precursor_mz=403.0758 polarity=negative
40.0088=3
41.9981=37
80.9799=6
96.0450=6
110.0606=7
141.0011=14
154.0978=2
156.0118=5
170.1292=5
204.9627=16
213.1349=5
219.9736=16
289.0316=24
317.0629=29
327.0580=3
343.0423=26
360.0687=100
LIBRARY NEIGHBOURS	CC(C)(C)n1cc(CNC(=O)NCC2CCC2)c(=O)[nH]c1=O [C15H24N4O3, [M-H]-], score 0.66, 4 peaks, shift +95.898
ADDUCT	[M-H]-
NEUTRAL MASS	404.0824
FORMULA	C14H20N4O6S2
FRAGMENTS	360.0687 C13H18N3O5S2-, 343.0423 C13H15N2O5S2-, 317.0629 C12H17N2O4S2-, 289.0316 C10H13N2O4S2-, 219.9736 C6H6NO4S2-, 204.9627 C6H5O4S2-, 141.0011 C6H5O2S-, 41.9981 CNO-
NEUTRAL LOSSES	CHNO (isocyanic acid) to 360.0687
SMILES	C1CN(S(=O)(=O)c2cc(C(=O)OC)cs2)CCN1C(C)C(=O)NC(N)=O
INSTRUMENT	Orbitrap ID-X
COLLISION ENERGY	NCE 30
